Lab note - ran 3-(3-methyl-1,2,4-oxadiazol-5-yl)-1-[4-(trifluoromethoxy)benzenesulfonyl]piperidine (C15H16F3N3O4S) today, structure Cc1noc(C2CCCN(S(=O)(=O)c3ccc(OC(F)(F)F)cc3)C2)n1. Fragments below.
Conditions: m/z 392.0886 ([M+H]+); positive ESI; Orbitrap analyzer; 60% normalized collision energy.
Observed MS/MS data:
224.983:160[C7H4F3O3S+] 189.027:999 179.031:374 123.035:582 113.039:577 111.055:175[C5H7N2O+] 95.029:82 83.073:286[C5H9N+] 83.024:169[C3H3N2O+] 82.065:456[C5H8N+] 81.057:115[C5H7N+] 80.049:289[C5H6N+] 68.049:503[C4H6N+] 67.054:147[C5H7+] 59.060:517 42.034:89[C2H4N+]
